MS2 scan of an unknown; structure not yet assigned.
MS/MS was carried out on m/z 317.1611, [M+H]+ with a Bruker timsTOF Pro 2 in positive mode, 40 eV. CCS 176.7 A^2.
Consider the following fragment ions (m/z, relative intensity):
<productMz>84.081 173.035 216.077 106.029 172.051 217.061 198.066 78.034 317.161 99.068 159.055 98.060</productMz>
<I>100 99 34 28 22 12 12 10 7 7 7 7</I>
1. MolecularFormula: C16H20N4O3
2. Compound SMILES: CN(C)CC1CN(C(=O)c2cc(-c3ccncc3)on2)CCO1
